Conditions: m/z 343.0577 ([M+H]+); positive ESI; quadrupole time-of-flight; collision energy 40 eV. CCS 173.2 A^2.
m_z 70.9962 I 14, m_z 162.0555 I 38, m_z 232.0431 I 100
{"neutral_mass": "342.0497", "candidate_formulas": "C17H14N2O2S2 (+2.2 ppm), C10H15ClF4O6 (+3.2 ppm), C14H15F5S2 (-9.1 ppm), C11H19O8PS (-9.9 ppm); 130 CHNOPSFCl formulas within 10 ppm", "formula": "C17H14N2O2S2", "name": "methyl 3-{4-[(pyridin-2-ylsulfanyl)methyl]-1,3-thiazol-2-yl}benzoate", "smiles": "c1(SCc2csc(-c3cccc(C(=O)OC)c3)n2)ccccn1"}
